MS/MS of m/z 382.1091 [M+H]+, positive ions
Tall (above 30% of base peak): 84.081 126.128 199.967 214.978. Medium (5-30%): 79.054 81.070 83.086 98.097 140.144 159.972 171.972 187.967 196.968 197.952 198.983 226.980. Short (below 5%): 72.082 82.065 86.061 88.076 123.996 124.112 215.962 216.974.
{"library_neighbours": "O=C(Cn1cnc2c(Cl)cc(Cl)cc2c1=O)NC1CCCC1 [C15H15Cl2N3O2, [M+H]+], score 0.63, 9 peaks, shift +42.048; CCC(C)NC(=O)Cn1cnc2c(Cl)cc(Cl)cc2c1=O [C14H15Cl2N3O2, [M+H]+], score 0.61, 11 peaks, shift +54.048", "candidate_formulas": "C21H16FNO5 (+1.5 ppm), C18H21Cl2N3O2 (+1.9 ppm), C9H25ClN5O5PS (+4.1 ppm), C14H19N7O2S2 (-6.1 ppm), C12H26Cl2FN3O3S (-9.9 ppm); 144 CHNOPSFCl formulas within 10 ppm", "formula": "C18H21Cl2N3O2", "smiles": "CCN(C(=O)Cn1cnc2c(Cl)cc(Cl)cc2c1=O)C1CCCCC1", "name": "N-cyclohexyl-2-(6,8-dichloro-4-oxo-3,4-dihydroquinazolin-3-yl)-N-ethylacetamide", "instrument": "Bruker timsTOF Pro 2", "collision_energy": "60 eV", "ccs": "192.4"}
